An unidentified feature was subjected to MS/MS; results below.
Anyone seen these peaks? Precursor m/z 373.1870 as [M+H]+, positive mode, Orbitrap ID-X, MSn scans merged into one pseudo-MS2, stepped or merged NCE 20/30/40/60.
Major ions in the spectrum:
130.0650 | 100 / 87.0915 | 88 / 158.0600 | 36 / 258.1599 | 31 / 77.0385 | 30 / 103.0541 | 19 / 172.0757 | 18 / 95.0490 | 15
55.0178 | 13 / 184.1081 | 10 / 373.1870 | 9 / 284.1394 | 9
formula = C19H24N4O4
smiles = O=C(O)CCNC(=O)N1CCN(C(=O)CCc2c[nH]c3ccccc23)CC1
